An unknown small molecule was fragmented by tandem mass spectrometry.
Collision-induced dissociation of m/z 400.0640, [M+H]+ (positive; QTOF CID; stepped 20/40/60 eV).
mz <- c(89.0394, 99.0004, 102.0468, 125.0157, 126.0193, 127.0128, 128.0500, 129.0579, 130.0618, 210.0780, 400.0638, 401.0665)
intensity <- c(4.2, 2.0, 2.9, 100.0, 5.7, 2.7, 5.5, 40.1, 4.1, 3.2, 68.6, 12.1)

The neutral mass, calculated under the [M+H]+ assumption, is 400.0640 - 1.0073 = 399.0567 Da.
Mass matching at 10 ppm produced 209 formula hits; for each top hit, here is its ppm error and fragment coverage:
C21H7F2N5O2 -0.1 ppm, 93%
C16H13N7O2S2 -1.2 ppm, 93%
C12H10FN7O8 -1.9 ppm, 93%
C18H14ClN5O2S +2.6 ppm, 93%
Equal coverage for C18H14ClN5O2S and C21H7F2N5O2 in the MS/MS; the formula we report is C18H14ClN5O2S (+2.6 ppm, RDBE 14).
Main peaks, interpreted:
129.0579 C9H7N+, loss of C9H8ClN4O2S
128.0500 C9H6N+, loss of C9H9ClN4O2S
125.0157 C7H6Cl+, loss of C11H9N5O2S; chlorobenzyl
89.0394 C7H5+, loss of C11H10ClN5O2S
Confirmed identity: N-{1-[(4-chlorophenyl)methyl]-1H-1,2,4-triazol-3-yl}quinoline-3-sulfonamide, C18H14ClN5O2S, n1cn(Cc2ccc(Cl)cc2)nc1NS(=O)(=O)c1cnc2ccccc2c1
